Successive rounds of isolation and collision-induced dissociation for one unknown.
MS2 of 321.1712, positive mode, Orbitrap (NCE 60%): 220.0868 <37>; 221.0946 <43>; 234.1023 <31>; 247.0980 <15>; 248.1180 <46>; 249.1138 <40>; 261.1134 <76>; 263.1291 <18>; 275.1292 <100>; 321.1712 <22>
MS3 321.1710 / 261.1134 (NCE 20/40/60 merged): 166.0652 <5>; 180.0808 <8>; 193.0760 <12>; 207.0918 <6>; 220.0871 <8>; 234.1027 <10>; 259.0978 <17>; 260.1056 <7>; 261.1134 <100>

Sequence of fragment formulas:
C19H21N4O+, minus C3H8O gives C16H13N4+
Precursor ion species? [M+H]+
From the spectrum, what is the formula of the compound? C19H20N4O
Candidate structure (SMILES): CNc1ccc(-c2nc(N3CCOCC3)cc3ccccc23)cn1
